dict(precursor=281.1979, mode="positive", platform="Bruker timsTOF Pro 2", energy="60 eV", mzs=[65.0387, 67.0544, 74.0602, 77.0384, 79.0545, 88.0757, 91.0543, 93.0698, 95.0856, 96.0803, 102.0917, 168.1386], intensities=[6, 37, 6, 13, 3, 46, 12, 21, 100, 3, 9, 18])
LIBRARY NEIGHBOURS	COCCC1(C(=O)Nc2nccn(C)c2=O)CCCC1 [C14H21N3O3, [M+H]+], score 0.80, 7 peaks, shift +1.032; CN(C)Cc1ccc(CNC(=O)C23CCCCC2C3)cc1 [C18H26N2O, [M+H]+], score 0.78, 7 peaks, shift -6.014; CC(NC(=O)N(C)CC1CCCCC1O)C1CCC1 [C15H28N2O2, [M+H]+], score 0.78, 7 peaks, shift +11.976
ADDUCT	[M+H]+
FORMULA	C14H24N4O2
FRAGMENTS	95.0856 C7H11+, 88.0757 C4H10NO+, 67.0544 C5H7+
GROUPS	alcohol, tertiary amine
NAME	2-({bicyclo[2.2.1]heptan-2-yl}({[3-(dimethylamino)-1,2,4-oxadiazol-5-yl]methyl})amino)ethan-1-ol
SMILES	N(CCO)(Cc1nc(N(C)C)no1)C1CC2CCC1C2
